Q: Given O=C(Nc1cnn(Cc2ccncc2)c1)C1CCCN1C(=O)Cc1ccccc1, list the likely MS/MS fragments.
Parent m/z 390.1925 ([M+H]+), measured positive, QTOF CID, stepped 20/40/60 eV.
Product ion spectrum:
188.1078 100 C12H14NO+
216.1028 55 C13H14NO2+
70.0661 26 C4H8N+
390.1929 24 C22H24N5O2+
91.0547 13 C7H7+
272.1518 5 C14H18N5O+
175.0984 4 C9H11N4+
